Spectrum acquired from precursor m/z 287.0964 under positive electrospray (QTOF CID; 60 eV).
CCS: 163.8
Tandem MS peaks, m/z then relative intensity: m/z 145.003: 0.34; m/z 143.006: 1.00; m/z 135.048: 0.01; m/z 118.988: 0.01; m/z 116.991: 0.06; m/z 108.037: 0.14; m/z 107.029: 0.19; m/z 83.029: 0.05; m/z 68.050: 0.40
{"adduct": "[M+H]+", "formula": "C13H16ClFN2O2", "smiles": "c1(Cl)cc(F)ccc1CC(=O)NC1CNCC1OC"}
